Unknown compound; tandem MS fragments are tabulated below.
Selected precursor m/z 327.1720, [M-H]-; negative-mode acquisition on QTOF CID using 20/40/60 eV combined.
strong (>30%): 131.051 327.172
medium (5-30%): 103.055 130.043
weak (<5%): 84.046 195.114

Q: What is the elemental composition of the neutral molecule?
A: C19H24N2O3
Q: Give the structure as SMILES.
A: c1(O)cccc2c1CCC2NC(=O)C1CCN(C(=O)C2CC2)CC1
